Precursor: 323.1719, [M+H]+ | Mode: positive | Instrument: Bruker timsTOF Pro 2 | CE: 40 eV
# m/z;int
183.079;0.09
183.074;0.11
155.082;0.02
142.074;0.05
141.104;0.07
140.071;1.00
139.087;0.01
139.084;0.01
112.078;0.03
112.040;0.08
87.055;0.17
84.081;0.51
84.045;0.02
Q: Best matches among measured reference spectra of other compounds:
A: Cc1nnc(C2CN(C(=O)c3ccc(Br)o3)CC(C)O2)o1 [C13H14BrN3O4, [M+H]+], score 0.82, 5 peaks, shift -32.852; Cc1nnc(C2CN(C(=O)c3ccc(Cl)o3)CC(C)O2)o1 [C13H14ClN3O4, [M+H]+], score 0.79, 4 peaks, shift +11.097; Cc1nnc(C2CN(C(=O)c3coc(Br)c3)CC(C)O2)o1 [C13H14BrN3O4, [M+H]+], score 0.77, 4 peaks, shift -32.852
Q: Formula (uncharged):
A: C15H22N4O4
Q: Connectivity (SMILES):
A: O=C1CN(C(=O)NCCCN2C(=O)CCC2=O)CN1CC1CC1
